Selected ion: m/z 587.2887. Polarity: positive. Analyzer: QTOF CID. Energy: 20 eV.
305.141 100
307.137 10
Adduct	[2M+Na]+
Formula	C13H22N4OS
